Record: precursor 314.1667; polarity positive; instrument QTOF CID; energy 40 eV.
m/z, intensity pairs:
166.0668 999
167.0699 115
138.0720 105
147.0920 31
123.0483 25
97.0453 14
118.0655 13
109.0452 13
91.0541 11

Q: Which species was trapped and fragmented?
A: [M+H]+
Q: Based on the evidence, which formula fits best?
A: C18H20FN3O
Q: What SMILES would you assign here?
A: CN(C)c1ccc(C(=O)N2CCCC2c2ccncc2)cc1F
